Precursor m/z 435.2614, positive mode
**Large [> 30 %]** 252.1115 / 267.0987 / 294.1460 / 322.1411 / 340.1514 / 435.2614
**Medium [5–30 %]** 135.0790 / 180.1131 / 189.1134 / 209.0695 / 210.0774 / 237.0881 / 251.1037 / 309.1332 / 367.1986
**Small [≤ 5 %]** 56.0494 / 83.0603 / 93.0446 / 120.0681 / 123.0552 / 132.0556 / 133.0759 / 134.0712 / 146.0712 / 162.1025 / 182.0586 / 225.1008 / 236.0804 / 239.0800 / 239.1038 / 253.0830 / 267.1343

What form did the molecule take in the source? [M+H]+. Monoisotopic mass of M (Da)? 434.2543. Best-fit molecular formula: C23H30N8O. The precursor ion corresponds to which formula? C23H31N8O+. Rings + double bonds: 13. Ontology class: Piperazines. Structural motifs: amide, secondary amine, pyridine, piperazine, pyrimidine. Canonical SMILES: CN(C)C(=O)c1cc2cnc(Nc3ccc(N4CCNCC4)cn3)nc2n1C1CCCC1. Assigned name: Ribociclib. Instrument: Orbitrap ID-X, MSn scans merged into one pseudo-MS2. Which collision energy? NCE 20/40/45/60 merged.
